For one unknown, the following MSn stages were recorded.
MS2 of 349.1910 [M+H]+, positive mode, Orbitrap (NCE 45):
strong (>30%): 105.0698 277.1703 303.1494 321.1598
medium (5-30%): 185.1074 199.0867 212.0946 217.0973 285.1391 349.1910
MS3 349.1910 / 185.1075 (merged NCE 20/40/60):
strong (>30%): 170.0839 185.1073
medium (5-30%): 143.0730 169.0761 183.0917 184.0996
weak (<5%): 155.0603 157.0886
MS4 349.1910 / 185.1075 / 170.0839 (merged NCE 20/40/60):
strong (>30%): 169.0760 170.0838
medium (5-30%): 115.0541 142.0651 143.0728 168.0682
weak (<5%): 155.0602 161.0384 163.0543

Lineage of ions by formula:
C22H25N2O2+, minus C10H12O2 gives C12H13N2+, minus CH3 gives C11H10N2+
formula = C22H24N2O2
smiles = CCOC(=O)c1cnc2c(C)cc(C)cc2c1NCCc1ccccc1
